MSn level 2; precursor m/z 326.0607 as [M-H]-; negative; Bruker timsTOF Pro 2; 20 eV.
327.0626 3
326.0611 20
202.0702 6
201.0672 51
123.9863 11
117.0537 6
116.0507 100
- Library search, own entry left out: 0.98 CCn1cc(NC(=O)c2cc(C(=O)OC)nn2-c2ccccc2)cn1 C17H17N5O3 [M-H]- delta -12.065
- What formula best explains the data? C16H13N3O3S
- Formula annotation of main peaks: 201.0672 C11H9N2O2-; 123.9863 C5H2NOS-
- Detected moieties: ester; amide; methoxy; benzene ring; thiophene; pyrazole
- Canonical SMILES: COC(=O)c1cc(C(=O)Nc2ccsc2)n(-c2ccccc2)n1
- Give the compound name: methyl 1-phenyl-5-[(thiophen-3-yl)carbamoyl]-1H-pyrazole-3-carboxylate
